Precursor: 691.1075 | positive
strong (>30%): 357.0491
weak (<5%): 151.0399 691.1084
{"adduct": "[2M+Na]+", "neutral_mass": "334.0588", "formula": "C16H12F2N2O2S", "precursor_ion": "C32H24F4N4NaO4S2+", "rdbe": "11", "instrument": "Bruker timsTOF Pro 2", "collision_energy": "20/40/60 eV combined", "ccs": "229.3"}
